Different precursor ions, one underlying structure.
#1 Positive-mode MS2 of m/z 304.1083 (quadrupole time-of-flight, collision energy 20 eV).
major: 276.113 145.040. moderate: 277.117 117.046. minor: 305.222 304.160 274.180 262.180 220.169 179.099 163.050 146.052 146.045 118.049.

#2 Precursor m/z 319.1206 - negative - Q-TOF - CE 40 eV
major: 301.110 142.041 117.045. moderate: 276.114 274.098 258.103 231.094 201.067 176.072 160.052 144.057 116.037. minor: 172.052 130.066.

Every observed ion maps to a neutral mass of 320.1276 from 304.1083 as [M+H-NH3]+, 320.1279 from 319.1206 as [M-H]-.
Question: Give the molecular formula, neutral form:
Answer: C18H16N4O2
Question: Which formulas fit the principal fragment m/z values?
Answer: from the [M+H-NH3]+ precursor, 276.113 C17H14N3O+; 145.040 C8H5N2O+; 117.046 C7H5N2+
Question: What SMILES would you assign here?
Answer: c1cc(C(=O)N2Cc3ccccc3CC2C(N)=O)nc2[nH]ccc12
